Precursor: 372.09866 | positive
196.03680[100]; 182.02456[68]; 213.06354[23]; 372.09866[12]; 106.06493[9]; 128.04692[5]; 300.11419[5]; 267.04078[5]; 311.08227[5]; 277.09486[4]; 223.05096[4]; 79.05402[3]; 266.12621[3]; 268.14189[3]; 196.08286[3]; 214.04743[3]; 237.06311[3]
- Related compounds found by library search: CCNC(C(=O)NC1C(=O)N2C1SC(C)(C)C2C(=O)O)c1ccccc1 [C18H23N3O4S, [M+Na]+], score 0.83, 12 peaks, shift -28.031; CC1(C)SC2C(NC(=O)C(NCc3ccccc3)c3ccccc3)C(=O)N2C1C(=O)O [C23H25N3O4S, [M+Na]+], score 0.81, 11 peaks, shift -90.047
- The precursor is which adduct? [M+Na]+
- Which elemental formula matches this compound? C16H19N3O4S
- Which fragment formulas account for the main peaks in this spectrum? 311.08227 C15H16N2NaO2S+; 300.11419 C14H19N3NaOS+; 267.04078 C9H12N2NaO4S+; 213.06354 C10H10N2NaO2+; 196.03680 C10H7NNaO2+; 182.02456 C6H9NNaO2S+; 128.04692 C7H7NNa+; 106.06493 C7H8N+
- Compute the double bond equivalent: 9
- Structural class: Organoheterocyclic compounds > Lactams > Beta lactams
- Metabolite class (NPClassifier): Amino acids and Peptides / β-lactams
- Structural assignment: CC1(C)SC2C(NC(=O)C(N)c3ccccc3)C(=O)N2C1C(=O)O
- Name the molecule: Ampicillin
- Instrument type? Orbitrap ID-X, MSn scans merged into one pseudo-MS2
- Which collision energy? merged NCE 20/30/40/60
